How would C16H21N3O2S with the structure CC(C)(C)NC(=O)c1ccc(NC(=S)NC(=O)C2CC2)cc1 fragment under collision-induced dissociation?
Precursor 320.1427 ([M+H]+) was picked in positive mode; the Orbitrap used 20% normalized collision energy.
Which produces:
86.0599 161
137.0709 64
179.0275 875
196.0541 254
235.0903 999
252.1169 66
264.0804 753
320.1428 357
